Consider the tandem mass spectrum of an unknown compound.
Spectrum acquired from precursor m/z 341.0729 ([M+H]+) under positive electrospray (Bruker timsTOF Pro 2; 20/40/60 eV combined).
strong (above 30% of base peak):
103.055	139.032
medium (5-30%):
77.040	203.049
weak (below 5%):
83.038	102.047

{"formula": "C15H17ClN2O3S", "smiles": "CC(c1ccc(Cl)cc1)N(C1CC1)S(=O)(=O)Cc1ccno1"}
